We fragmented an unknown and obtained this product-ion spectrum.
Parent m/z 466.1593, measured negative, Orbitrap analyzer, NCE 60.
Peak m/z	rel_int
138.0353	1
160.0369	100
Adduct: [M+HCOO]-
Formula: C21H22F3N3O3
Smiles: CCOc1ccc(N2CC(CNC(=O)Nc3ccc(C(F)(F)F)cc3)CC2=O)cc1
